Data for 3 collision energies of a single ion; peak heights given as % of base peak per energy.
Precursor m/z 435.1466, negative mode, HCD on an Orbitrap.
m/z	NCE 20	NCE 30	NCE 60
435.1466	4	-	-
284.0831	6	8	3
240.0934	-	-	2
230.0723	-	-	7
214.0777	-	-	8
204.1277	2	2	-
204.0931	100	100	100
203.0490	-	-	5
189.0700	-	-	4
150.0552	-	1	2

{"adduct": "[M-H]-", "formula": "C23H21FN4O4", "smiles": "CCc1c(-c2ccc(F)cc2)nn2c1NC(=O)C2CC(=O)Nc1ccccc1C(=O)OC"}
